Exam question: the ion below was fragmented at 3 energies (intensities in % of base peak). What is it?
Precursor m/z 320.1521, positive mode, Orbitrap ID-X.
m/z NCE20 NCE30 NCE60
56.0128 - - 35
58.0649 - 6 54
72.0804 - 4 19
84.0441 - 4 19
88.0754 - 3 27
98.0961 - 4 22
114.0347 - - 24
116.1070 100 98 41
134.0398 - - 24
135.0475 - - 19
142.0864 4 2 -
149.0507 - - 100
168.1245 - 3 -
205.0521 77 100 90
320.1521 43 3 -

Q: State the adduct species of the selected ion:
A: [M+H]+
Q: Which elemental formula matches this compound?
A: C15H18FN5O2
Q: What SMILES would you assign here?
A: O=C(Nc1ccn(-c2ncccc2F)n1)N1CCCOCC1C
